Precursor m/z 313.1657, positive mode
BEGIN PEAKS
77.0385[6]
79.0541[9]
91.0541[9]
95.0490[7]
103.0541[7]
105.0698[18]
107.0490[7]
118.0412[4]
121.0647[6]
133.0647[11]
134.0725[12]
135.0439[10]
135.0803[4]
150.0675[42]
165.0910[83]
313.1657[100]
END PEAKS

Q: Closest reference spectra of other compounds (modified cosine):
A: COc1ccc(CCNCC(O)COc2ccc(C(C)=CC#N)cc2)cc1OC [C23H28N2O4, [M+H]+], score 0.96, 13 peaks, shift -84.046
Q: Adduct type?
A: [M+H]+
Q: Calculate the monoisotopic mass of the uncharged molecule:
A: 312.1586
Q: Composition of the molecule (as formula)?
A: C17H20N4O2
Q: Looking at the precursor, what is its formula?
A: C17H21N4O2+
Q: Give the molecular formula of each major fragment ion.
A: 165.0910 C10H13O2+; 150.0675 C9H10O2+; 135.0439 C8H7O2+; 134.0725 C9H10O+; 133.0647 C9H9O+; 105.0698 C8H9+; 91.0541 C7H7+; 79.0541 C6H7+
Q: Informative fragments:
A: 107.0490 = hydroxybenzyl, 91.0541 = benzyl/tropylium, 77.0385 = phenyl
Q: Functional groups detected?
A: methoxy, benzene ring, pyrazole
Q: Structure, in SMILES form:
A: COc1ccc(CCNc2nccn3nc(C)cc23)cc1OC
Q: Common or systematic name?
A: N-[2-(3,4-dimethoxyphenyl)ethyl]-2-methylpyrazolo[1,5-a]pyrazin-4-amine
Q: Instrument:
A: Orbitrap ID-X, MSn scans merged into one pseudo-MS2
Q: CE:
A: NCE 20/40/45/60 merged
